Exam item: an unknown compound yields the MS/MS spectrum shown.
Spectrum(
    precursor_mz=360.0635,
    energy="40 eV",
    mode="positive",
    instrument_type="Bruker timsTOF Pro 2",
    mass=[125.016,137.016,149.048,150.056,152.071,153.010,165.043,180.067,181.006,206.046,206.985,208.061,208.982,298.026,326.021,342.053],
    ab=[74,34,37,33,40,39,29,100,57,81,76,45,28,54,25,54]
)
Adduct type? [M+H-CH3OH]+
Losses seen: H2O (water) to 342.053
Give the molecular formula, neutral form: C19H18ClNO6
SMILES: COC(=O)c1cc(OC)c(OC)cc1NC(=O)C1Cc2cc(Cl)ccc2O1
